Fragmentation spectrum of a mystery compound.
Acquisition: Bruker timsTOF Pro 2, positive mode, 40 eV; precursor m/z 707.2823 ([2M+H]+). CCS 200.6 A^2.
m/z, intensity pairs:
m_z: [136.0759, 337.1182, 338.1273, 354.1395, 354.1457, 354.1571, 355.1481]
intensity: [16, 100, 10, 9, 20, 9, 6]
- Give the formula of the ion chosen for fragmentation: C38H39N6O8+
- Predicted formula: C19H19N3O4
- Assigned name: N-(4-carbamoylphenyl)-1-(3-methoxyphenyl)-5-oxopyrrolidine-3-carboxamide
- Compound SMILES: COc1cccc(N2CC(C(=O)Nc3ccc(C(N)=O)cc3)CC2=O)c1
